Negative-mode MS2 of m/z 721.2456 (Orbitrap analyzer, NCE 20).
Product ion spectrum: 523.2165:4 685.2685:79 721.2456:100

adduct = [M+Cl]-
formula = C32H46O16
rdbe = 10
class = Lignan glycosides
smiles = COc1cc(CC(COC2OC(CO)C(O)C(O)C2O)C(COC2OC(CO)C(O)C(O)C2O)Cc2ccc(O)c(OC)c2)ccc1O
name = Secoisolariciresinol diglucoside
main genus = Linum
